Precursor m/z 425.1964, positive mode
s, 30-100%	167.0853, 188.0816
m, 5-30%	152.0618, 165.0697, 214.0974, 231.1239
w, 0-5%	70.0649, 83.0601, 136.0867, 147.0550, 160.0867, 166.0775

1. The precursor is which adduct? [M+H]+
2. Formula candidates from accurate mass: C18H34ClN2O5P (-0.6 ppm), C23H30F2O3S (+1.8 ppm), C26H24N4O2 (-1.9 ppm), C14H31ClF2N4O6 (-2.1 ppm); 74 CHNOPSFCl formulas within 5 ppm
3. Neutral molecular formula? C26H24N4O2
4. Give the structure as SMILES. O=C(C(c1ccccc1)c1ccccc1)N1CCN(c2ccc(-c3ccco3)nn2)CC1
5. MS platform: Orbitrap ID-X
6. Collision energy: NCE 60%
